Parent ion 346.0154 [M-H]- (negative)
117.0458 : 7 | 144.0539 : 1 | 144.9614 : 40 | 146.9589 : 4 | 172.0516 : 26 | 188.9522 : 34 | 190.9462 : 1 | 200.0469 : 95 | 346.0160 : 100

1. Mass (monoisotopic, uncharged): 347.0228
2. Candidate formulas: C16H11Cl2N3O2 (-0.4 ppm), C12H14NO7PS (-0.5 ppm), C11H13ClF3NO4S (+6.0 ppm), C10H13F3NO5PS (+6.5 ppm); 119 CHNOPSFCl formulas within 10 ppm
3. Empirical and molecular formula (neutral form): C16H11Cl2N3O2
4. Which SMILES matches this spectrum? Nc1nc(COC(=O)c2cccc(Cl)c2Cl)nc2ccccc12
5. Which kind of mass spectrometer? Bruker timsTOF Pro 2
6. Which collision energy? 20/40/60 eV combined
7. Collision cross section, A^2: 176.9
